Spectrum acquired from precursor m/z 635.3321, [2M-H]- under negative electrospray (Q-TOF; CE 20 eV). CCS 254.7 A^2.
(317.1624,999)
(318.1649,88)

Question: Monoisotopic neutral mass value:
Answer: 318.1692
Question: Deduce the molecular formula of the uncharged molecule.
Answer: C16H22N4O3
Question: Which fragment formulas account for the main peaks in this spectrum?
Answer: 317.1624 C16H21N4O3-
